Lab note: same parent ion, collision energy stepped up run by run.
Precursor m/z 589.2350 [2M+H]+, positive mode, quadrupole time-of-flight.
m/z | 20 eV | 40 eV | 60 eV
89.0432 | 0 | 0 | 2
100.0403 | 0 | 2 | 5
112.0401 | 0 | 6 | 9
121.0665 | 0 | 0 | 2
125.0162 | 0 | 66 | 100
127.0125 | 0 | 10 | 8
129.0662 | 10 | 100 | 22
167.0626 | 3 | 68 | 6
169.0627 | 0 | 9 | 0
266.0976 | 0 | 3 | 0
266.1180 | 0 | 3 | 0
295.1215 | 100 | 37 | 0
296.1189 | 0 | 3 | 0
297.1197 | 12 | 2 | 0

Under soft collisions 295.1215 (C15H20ClN2O2+) leads; under hard collisions 125.0162 (C7H6Cl+) leads.
fragments: 295.1215 C15H20ClN2O2+; 167.0626 C10H12Cl+; 129.0662 C5H9N2O2+; 125.0162 C7H6Cl+
formula: C15H19ClN2O2
smiles: CC(C)C(NC(=O)C1CNC(=O)C1)c1ccccc1Cl
name: N-[1-(2-chlorophenyl)-2-methylpropyl]-5-oxopyrrolidine-3-carboxamide
